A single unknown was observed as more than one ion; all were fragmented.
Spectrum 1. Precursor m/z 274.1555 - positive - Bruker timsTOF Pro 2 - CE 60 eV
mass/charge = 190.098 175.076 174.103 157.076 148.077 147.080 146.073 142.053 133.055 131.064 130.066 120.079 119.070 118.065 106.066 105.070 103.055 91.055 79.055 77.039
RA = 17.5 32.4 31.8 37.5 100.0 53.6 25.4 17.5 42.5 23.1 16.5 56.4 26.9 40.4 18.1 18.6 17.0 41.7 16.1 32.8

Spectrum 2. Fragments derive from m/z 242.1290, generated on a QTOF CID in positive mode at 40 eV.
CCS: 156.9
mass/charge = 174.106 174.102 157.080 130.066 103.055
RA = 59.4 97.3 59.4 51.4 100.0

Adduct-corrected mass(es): 273.1482 from 274.1555 as [M+H]+, 273.1479 from 242.1290 as [M+H-CH3OH]+.
1. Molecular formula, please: C15H19N3O2
2. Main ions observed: from the [M+H]+ precursor, 148.077 C9H10NO+; 147.080 C10H11O+; 118.065 C8H8N+; 91.055 C7H7+; 77.039 C6H5+
3. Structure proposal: COc1c(C)ccc(NCc2noc(C3CC3)n2)c1C
